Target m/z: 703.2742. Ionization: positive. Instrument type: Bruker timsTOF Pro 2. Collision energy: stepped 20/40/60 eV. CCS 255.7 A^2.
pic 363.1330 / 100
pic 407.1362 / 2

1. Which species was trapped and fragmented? [2M+Na]+
2. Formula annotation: C19H20N2O4
